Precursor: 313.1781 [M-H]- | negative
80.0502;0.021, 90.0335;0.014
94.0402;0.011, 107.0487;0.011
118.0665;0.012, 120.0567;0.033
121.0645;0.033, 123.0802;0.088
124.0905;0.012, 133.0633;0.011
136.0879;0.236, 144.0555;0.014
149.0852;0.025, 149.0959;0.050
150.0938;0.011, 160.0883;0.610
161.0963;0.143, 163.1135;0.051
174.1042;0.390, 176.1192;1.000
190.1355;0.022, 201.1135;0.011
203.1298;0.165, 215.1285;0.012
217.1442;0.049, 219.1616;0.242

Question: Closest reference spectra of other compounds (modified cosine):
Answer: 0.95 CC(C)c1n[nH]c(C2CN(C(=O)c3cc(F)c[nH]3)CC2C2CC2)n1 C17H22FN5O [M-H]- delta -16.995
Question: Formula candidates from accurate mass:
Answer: C16H22N6O (-0.4 ppm), C13H23FN6O2 (-4.1 ppm), C13H28F2N2O2S (+4.5 ppm); 24 CHNOPSFCl formulas within 10 ppm
Question: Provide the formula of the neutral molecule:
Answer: C16H22N6O
Question: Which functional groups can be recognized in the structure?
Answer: amide; pyrrolidine; pyrazole
Question: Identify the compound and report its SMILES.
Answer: CC(C)c1n[nH]c(C2CN(C(=O)c3cc[nH]n3)CC2C2CC2)n1
Question: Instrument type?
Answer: Bruker timsTOF Pro 2
Question: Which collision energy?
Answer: 60 eV
Question: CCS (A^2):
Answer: 188.0
